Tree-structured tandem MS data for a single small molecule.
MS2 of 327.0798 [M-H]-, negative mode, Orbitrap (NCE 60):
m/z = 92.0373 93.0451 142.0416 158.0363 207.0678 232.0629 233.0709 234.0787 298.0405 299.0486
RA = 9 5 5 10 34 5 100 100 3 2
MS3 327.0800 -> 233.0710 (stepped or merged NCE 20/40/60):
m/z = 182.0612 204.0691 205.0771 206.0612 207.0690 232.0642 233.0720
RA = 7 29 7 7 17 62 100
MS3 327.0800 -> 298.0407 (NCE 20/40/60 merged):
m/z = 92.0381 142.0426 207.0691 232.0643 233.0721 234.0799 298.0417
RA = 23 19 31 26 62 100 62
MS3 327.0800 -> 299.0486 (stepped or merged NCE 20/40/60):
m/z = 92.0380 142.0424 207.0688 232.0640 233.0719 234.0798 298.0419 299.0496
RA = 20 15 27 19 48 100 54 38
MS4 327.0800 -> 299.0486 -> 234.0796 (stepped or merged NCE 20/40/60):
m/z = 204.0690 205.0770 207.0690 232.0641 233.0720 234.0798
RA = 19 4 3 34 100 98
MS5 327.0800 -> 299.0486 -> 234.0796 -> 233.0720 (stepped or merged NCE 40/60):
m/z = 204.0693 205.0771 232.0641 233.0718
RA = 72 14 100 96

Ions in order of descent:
C17H15N2O3S- -(C2H5)-> C15H10N2O3S-
C17H15N2O3S- -(C2H4)-> C15H11N2O3S-
Provide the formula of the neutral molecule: C17H16N2O3S. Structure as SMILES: CCOc1ccc2cc(S(=O)(=O)Nc3ccncc3)ccc2c1.
